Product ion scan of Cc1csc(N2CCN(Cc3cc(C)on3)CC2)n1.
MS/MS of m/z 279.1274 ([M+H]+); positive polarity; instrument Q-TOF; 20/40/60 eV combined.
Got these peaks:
#Peak m/z	rel. int. [%]	label
73.011	7
80.050	9	C5H6N+
82.065	23	C5H8N+
100.022	6	C4H6NS+
114.034	12
115.033	25	C4H7N2S+
127.033	9	C5H7N2S+
139.033	6	C6H7N2S+
141.049	68	C6H9N2S+
167.064	11	C8H11N2S+
196.091	48	C9H14N3S+
279.128	100	C13H19N4OS+
Collision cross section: 164.2
